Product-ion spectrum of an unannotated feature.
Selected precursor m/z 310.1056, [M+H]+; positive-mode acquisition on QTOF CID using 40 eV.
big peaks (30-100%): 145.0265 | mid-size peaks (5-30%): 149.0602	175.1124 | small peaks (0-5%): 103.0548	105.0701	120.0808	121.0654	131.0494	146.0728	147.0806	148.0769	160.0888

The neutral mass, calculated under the [M+H]+ assumption, is 310.1056 - 1.0073 = 309.0983 Da.
49 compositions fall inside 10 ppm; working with C16H14F3NO2 (+2.1 ppm; RDBE 9).
Diagnostic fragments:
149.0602 C9H9O2+, loss of C7H6F3N
145.0265 C7H4F3+, loss of C9H11NO2
131.0494 C9H7O+, loss of C7H8F3NO
This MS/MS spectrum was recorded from Cc1ccc(C(=O)NCc2c(F)cc(F)cc2F)cc1CO, which has the formula C16H14F3NO2.
